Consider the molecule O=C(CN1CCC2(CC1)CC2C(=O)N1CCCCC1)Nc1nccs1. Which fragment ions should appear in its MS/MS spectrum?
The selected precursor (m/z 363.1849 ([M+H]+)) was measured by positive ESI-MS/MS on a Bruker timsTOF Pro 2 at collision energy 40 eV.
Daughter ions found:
84.0814(9) <C5H10N+>|86.0970(5) <C5H12N+>|98.0969(14) <C6H12N+>|101.0173(6) <C3H5N2S+>|112.0761(13) <C6H10NO+>|113.0173(7) <C4H5N2S+>|121.0652(6) <C8H9O+>|122.0968(8) <C8H12N+>|124.1127(6) <C8H14N+>|150.0917(45) <C9H12NO+>|152.1077(45) <C9H14NO+>|170.0385(4) <C6H8N3OS+>|178.0867(6) <C10H12NO2+>|192.1390(11) <C12H18NO+>|194.1544(5) <C12H20NO+>|206.1544(15) <C13H20NO+>|235.1810(100) <C14H23N2O+>|363.1861(3) <C18H27N4O2S+>
